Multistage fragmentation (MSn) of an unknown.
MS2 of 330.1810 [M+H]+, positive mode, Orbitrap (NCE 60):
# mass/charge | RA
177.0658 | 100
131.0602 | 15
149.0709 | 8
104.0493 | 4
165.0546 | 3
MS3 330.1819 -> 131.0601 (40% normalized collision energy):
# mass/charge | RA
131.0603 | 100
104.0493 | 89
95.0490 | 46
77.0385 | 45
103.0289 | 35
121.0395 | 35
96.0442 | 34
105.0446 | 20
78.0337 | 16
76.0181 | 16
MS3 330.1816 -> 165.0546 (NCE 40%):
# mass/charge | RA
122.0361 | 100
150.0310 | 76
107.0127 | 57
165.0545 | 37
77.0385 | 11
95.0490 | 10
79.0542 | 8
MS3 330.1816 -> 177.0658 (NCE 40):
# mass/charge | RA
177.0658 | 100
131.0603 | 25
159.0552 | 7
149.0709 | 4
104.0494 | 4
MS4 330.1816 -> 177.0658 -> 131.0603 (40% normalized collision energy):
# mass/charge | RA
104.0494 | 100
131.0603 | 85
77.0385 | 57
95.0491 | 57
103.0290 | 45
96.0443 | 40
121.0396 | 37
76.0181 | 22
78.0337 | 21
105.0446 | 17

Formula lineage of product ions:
C18H24N3O3+ -(C10H17NO3)-> C8H7N2+
C18H24N3O3+ -(C9H15N3)-> C9H9O3+
FORMULA: C18H23N3O3
SMILES: Cc1cccc2nc(C(=O)N3CCCC(C(C)(C)C(=O)O)C3)cn12
